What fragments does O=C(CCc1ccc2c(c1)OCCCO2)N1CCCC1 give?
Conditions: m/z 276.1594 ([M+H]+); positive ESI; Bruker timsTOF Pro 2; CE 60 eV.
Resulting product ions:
72.0807 : 5, 77.0388 : 45, 79.0546 : 13, 91.0545 : 10, 105.0337 : 23, 107.0492 : 8, 115.0546 : 6, 117.0696 : 3, 123.0445 : 42, 135.0445 : 100, 163.0758 : 9
